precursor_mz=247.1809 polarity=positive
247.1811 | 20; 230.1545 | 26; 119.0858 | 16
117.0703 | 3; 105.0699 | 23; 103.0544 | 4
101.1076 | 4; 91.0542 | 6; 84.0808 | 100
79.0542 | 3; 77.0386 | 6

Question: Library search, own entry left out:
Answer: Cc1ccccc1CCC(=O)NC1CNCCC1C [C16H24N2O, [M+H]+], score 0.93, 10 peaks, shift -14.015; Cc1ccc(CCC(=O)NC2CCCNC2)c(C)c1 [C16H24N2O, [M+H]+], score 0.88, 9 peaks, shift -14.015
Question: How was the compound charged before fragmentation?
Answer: [M+H]+
Question: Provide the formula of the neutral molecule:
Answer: C15H22N2O
Question: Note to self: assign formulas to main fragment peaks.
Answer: 230.1545 C15H20NO+; 105.0699 C8H9+; 84.0808 C5H10N+
Question: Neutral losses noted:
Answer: H3N (ammonia) to 230.1545
Question: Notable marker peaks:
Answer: 91.0542 = benzyl/tropylium, 84.0808 = tetrahydropyridinium (piperidine type), 77.0386 = phenyl
Question: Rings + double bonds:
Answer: 6
Question: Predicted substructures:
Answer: amide; primary amine; benzene ring; piperidine
Question: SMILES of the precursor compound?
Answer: Cc1ccccc1CCC(=O)N1CCCC(N)C1
Question: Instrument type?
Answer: Bruker timsTOF Pro 2
Question: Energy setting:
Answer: 20/40/60 eV combined
Question: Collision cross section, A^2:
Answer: 154.5
